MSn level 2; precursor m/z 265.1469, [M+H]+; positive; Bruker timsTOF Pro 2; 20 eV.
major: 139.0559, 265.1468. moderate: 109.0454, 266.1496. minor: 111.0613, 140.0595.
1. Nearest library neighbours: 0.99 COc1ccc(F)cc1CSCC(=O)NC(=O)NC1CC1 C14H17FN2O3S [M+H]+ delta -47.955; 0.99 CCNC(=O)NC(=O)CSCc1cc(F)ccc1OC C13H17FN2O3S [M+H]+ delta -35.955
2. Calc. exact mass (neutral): 264.1386
3. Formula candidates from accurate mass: C15H21ClN2 (+1.1 ppm), C13H17FN4O (+3.7 ppm), C13H25FS2 (+5.5 ppm); 13 CHNOPSFCl formulas within 10 ppm
4. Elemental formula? C13H17FN4O
5. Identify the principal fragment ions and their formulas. 139.0559 C8H8FO+; 111.0613 C7H8F+; 109.0454 C7H6F+
6. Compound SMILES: COc1ccc(F)cc1CNc1nnc(C(C)C)[nH]1
7. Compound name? N-[(5-fluoro-2-methoxyphenyl)methyl]-5-(propan-2-yl)-4H-1,2,4-triazol-3-amine
